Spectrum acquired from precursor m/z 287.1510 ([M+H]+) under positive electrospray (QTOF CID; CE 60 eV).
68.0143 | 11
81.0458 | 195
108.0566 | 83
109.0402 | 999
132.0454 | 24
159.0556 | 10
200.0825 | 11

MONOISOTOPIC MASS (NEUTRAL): 286.1430
What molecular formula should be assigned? C15H18N4O2
Assigned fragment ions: 109.0402 C5H5N2O+; 108.0566 C5H6N3+; 81.0458 C4H5N2+
Q: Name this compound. 2-[4-(1-methyl-1H-imidazole-4-carbonyl)piperazin-1-yl]phenol
Best-matching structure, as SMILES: Cn1cnc(C(=O)N2CCN(c3ccccc3O)CC2)c1
